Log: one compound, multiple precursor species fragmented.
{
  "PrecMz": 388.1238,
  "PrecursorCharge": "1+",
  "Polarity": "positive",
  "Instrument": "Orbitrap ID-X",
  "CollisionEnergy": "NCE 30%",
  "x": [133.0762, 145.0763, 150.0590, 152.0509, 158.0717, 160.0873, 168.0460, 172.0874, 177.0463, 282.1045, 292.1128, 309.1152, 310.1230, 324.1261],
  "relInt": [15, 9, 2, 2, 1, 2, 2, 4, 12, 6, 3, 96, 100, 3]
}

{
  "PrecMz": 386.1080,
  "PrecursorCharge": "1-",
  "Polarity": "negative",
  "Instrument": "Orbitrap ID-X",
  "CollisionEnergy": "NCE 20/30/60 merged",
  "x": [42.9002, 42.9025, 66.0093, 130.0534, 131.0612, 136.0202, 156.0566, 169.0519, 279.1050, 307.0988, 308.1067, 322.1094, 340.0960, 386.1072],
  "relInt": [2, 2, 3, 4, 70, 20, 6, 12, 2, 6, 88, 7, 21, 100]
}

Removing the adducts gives 387.1165 from 388.1238 as [M+H]+, 387.1153 from 386.1080 as [M-H]-.
FORMULA: C18H18FN5O2S
FRAGMENTS: from the [M-H]- precursor, 308.1067 C17H13FN4O-; 307.0988 C17H12FN4O-; 169.0519 C9H5N4-; 156.0566 C9H6N3-
SMILES: COc1cc(F)ccc1-c1ncnc(Nc2cccc(CS(C)(=N)=O)c2)n1
NAME: Atuveciclib
